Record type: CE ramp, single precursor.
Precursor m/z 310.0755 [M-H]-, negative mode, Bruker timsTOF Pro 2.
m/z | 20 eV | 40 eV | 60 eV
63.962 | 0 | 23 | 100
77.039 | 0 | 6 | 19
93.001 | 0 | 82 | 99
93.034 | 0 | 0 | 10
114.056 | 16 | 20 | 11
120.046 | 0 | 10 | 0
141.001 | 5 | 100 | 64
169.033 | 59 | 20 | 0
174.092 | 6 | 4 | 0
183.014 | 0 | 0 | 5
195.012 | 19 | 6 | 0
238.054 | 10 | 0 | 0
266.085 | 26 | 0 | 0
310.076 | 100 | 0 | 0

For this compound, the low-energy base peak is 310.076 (C14H16NO5S-) and the high-energy base peak is 63.962 (O2S-).
- Which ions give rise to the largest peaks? 266.085 C13H16NO3S-, 238.054 C11H12NO3S-, 195.012 C9H7O3S-, 169.033 C8H9O2S-, 141.001 C6H5O2S-, 114.056 C5H8NO2-, 93.001 C2H5O2S-, 77.039 C6H5-
- what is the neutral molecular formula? C14H17NO5S
- Structure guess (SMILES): CCS(=O)(=O)c1ccccc1C(=O)N1CCC(C(=O)O)C1
